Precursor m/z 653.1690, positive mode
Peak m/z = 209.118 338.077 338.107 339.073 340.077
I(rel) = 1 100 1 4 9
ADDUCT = [2M+Na]+
FORMULA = C15H14ClN5O
PRECURSOR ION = C30H28Cl2N10NaO2+
FRAGMENTS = 338.077 C15H14ClN5NaO+
INSTRUMENT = Bruker timsTOF Pro 2
COLLISION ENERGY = 60 eV
CCS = 240.9
